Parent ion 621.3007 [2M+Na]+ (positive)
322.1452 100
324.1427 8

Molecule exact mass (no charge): 299.1555. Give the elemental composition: C15H25NO3S. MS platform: Bruker timsTOF Pro 2. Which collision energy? 20 eV. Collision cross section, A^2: 249.2.
